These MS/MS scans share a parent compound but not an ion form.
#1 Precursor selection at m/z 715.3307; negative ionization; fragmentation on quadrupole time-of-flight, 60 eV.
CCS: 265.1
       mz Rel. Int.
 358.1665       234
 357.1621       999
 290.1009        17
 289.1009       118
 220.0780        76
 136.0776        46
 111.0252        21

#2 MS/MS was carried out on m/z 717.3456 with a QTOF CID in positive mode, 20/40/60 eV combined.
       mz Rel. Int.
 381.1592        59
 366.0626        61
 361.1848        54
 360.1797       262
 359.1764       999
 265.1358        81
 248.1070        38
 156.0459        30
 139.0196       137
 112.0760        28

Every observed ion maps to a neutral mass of 358.1690 from 715.3307 as [2M-H]-; 358.1692 from 717.3456 as [2M+H]+.
Formula	C20H23FN2O3
Fragments	from the [2M-H]- precursor, 357.1621 C20H22FN2O3-, 220.0780 C12H11FNO2-
Smiles	O=C(NC1CC2(CCN(C(=O)c3cc(O)ccc3F)C2)C1)C1CC12CC2
